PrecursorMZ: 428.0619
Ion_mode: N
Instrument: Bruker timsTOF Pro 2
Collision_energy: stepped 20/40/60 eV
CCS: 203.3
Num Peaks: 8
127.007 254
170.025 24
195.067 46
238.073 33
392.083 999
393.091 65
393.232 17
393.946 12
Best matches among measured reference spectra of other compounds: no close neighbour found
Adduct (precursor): [M+Cl]-
Formula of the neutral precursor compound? C18H20ClN3O3S
Q: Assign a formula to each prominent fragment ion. 393.091 C18H20ClN3O3S-, 392.083 C18H19ClN3O3S-, 127.007 C5H4ClN2-
Identify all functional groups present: carboxylic acid; amide; pyridine; piperidine; thiophene; aryl chloride
Structure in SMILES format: O=C(O)CC(NC(=O)C1CCN(c2ccc(Cl)cn2)CC1)c1cccs1
